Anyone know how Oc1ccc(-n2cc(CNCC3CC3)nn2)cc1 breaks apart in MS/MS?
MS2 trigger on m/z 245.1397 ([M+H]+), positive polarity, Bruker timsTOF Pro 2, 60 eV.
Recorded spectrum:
75.0241:6 89.0392:23 90.0470:21 91.0551:78 101.0390:12 116.0506:6 117.0581:100 128.0500:10
Collision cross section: 164.5
